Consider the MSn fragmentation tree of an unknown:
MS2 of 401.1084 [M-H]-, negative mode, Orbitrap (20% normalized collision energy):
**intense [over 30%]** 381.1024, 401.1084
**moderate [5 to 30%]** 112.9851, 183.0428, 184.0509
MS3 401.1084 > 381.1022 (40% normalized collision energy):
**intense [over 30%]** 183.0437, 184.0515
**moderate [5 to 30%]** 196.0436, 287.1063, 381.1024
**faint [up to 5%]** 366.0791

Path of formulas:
C19H18FN4O3S- -(FH)-> C19H17N4O3S-
Proposed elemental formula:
C19H19FN4O3S
Canonical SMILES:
c1ccc(F)c(-c2[nH]ncc2C(=O)NC(C)c2cccc(S(=O)(=O)NC)c2)c1
